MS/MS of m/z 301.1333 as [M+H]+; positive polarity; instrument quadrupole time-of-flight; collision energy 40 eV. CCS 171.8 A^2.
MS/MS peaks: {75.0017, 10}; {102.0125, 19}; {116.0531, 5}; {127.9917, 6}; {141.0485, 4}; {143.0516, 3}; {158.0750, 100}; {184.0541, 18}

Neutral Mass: 300.1256
Precursor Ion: C12H21N4O3S+
Fragments: 184.0541 C7H10N3OS+, 158.0750 C6H12N3S+, 102.0125 C2H4N3S+
Formula: C12H20N4O3S
Rdbe: 5
Groups: alcohol; urea
Name: 3-(5-tert-butyl-1,3,4-thiadiazol-2-yl)-1-[3-(hydroxymethyl)oxolan-3-yl]urea
Smiles: OCC1(NC(=O)Nc2nnc(C(C)(C)C)s2)CCOC1
